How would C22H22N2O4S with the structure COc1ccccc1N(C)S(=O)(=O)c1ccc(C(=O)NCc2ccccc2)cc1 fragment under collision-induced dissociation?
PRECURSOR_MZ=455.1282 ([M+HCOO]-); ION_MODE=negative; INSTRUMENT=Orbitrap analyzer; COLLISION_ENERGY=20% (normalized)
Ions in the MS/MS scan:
Big peaks (> 30 %): 409.123 [C22H21N2O4S-] / 44.998
Mid-size peaks (5–30 %): 288.069 [C15H14NO3S-]
